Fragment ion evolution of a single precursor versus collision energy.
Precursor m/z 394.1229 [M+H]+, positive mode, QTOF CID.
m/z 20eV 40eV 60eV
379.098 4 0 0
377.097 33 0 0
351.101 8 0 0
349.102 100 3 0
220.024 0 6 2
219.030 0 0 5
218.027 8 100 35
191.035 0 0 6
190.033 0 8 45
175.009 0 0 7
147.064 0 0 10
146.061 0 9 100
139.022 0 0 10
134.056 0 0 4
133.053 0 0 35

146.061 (C9H8NO+) becomes the base peak at high energy, while 349.102 (C20H17N2O2S+) holds that role at low energy.
Main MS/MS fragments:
377.097 C21H17N2O3S+, 349.102 C20H17N2O2S+, 218.027 C11H8NO2S+, 190.033 C10H8NOS+, 146.061 C9H8NO+, 133.053 C8H7NO+
State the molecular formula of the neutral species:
C21H19N3O3S
Best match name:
2-[2-(4-methoxyphenyl)-1,3-thiazole-4-carbonyl]-1,2,3,4-tetrahydroisoquinoline-3-carboxamide
Output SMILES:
COc1ccc(-c2nc(C(=O)N3Cc4ccccc4CC3C(N)=O)cs2)cc1
